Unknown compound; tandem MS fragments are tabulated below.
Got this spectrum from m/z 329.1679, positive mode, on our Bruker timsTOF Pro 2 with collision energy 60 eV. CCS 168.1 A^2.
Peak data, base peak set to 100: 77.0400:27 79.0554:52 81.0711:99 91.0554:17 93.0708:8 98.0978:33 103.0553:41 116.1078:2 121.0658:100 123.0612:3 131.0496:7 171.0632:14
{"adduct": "[M+H]+", "formula": "C16H22F2N2O3", "smiles": "O=C(NCCc1ccc(OC(F)F)cc1)NCC1CCCC1O"}
